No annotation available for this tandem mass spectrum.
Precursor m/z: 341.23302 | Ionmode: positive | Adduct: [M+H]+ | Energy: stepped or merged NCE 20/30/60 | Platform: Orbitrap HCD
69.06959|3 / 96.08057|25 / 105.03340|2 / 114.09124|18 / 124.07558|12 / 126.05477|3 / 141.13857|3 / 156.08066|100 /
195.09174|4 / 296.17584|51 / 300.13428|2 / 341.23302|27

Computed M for [M+H]+: 341.23302 - 1.0073 = 340.2257
With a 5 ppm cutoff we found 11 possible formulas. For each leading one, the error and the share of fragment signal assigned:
C12H32N6O3S +0.2 ppm, 36%
C10H26F2N10O -0.5 ppm, 91%
C20H28N4O -1.7 ppm, 97%
C15H28F4N4 +2.2 ppm, 14%
C12H30ClFN8 -2.5 ppm, 26%
The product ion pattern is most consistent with C20H28N4O (mass error -1.7 ppm, RDBE 9).
Formulas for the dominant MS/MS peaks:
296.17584 C18H22N3O+, loss of dimethylamine or ethylamine (C2H7N)
195.09174 C13H11N2+, loss of C7H18N2O
156.08066 C11H10N+, loss of C9H19N3O
141.13857 C8H17N2+, loss of C12H12N2O
124.07558 C7H10NO+, loss of C13H19N3
114.09124 C6H12NO+, loss of C14H17N3
96.08057 C6H10N+, loss of C14H19N3O
69.06959 C5H9+, loss of C15H20N4O
Interpreted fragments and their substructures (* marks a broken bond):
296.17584 *C1CCCN(CC(=O)NCCc2cccc3cccnc23)C1
156.08066 *CCc1cccc2cccnc12
141.13857 *CN1CCCC(N(C)C)C1
124.07558 *C(=O)CN1CCCC(*)C1
Pretty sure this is CN(C)C1CCCN(CC(=O)NCCc2cccc3cccnc23)C1 - formula checks out as C20H28N4O.
